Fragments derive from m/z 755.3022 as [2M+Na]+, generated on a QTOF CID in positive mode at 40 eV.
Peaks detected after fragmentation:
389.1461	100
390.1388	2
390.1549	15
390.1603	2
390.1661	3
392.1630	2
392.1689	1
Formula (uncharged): C21H22N2O4. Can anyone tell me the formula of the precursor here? C42H44N4NaO8+.
